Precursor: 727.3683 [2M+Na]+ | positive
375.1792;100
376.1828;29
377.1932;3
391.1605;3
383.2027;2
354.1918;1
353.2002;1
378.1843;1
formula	C20H24N4O2
instrument	Bruker timsTOF Pro 2
collision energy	20 eV
ccs	252.3
